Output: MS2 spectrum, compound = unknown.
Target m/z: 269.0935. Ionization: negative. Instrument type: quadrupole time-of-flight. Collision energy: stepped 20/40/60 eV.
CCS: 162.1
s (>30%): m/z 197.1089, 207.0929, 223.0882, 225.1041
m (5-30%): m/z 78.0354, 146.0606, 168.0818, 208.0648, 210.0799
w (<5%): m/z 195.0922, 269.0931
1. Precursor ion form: [M-H]-
2. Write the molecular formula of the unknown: C15H14N2O3
3. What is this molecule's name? 5-methyl-2-(N-methylpyridine-3-amido)benzoic acid
4. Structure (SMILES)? Cc1ccc(N(C)C(=O)c2cccnc2)c(C(=O)O)c1
